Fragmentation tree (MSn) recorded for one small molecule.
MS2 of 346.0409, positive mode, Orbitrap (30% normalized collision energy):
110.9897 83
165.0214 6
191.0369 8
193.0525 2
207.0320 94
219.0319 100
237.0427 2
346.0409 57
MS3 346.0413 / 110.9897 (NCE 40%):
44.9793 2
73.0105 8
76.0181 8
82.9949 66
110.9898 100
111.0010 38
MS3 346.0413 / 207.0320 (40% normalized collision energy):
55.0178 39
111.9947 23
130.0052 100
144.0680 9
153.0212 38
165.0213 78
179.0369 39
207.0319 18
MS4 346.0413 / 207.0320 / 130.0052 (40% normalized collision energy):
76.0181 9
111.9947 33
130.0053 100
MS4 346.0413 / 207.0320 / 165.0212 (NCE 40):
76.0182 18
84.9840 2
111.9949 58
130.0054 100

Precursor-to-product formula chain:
C16H13ClN3O2S+, minus C11H10ClN3O gives C5H3OS+
C16H13ClN3O2S+, minus C6H5NOS gives C10H8ClN2O+, minus C2H2O gives C8H6ClN2+
1. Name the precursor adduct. [M+H]+
2. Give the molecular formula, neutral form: C16H12ClN3O2S
3. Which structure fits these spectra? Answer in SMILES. O=C(c1ccsc1)N1CCc2nc3ccc(Cl)cn3c(=O)c2C1
